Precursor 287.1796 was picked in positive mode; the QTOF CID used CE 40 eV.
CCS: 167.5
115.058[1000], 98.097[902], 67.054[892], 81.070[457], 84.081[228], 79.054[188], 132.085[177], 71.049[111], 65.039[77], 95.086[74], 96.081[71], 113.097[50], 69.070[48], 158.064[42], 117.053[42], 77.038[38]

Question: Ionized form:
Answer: [M+H]+
Question: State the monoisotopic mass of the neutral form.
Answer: 286.1715
Question: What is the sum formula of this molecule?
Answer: C14H26N2O2S
Question: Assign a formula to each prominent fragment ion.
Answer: 115.058 C6H11S+, 98.097 C6H12N+, 67.054 C5H7+
Question: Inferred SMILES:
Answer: COCCC1(CNC(=O)NC2CCCC2SC)CC1
